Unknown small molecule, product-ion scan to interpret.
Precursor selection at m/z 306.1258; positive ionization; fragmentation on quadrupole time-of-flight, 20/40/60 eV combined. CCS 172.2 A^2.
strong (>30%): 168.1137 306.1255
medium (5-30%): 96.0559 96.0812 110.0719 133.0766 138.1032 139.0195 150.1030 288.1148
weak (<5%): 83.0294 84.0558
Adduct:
[M+H]+
Which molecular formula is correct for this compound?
C15H16FN3O3
Any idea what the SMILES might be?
O=C(Nc1cc(C2CCOCC2)[nH]n1)c1cc(F)ccc1O
